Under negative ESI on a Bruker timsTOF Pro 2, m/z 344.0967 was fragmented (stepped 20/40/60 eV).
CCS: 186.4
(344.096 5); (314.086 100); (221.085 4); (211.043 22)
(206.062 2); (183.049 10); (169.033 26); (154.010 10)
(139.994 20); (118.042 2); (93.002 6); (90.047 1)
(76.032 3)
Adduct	[M-H]-
Candidate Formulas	C18H17ClFN3O (-1.3 ppm), C18H19NO4S (+1.4 ppm), C10H19Cl2F2N7 (-2.1 ppm), C15H21Cl2N3O2 (+8.4 ppm), C7H16F5N5O5 (-9.2 ppm); 76 CHNOPSFCl formulas within 10 ppm
Formula	C18H19NO4S
Fragments	314.086 C17H16NO3S-; 169.033 C8H9O2S-; 154.010 C7H6O2S-; 139.994 C6H4O2S-; 93.002 C2H5O2S-
Rdbe	10
Smiles	CCS(=O)(=O)c1ccc(C(=O)NC2(c3ccccc3)COC2)cc1
